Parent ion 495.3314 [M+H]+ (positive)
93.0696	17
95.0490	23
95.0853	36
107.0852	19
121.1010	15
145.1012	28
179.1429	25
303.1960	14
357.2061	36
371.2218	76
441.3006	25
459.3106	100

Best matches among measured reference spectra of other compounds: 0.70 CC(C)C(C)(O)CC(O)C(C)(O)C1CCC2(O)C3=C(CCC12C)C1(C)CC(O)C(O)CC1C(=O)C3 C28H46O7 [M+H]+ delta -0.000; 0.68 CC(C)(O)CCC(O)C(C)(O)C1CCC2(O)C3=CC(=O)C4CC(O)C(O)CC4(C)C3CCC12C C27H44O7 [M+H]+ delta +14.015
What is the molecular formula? C28H46O7
For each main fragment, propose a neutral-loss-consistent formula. 459.3106 C28H43O5+; 371.2218 C23H31O4+; 357.2061 C22H29O4+
functional_groups: ketone; alcohol; steroid-type tetracycle
Top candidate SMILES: CC(CC(O)C(C)(O)C1CCC2(O)C3=CC(=O)C4CC(O)C(O)CC4(C)C3CCC12C)C(C)(C)O
Can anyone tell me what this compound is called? Makisteron-A
MS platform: Orbitrap ID-X
Collision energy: merged NCE 15/20/60
